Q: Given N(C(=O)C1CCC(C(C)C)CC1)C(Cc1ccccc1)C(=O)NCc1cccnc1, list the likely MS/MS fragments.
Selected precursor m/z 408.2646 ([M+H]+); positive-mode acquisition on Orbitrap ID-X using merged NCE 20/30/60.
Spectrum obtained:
+++, > 30 %	69.0695 / 109.0759 / 120.0806
++, 5–30 %	57.0697 / 83.0852 / 125.1324 / 256.1443 / 272.2009 / 300.1961 / 408.2647
+, ≤ 5 %	55.0540 / 80.0492 / 92.0491 / 103.0538
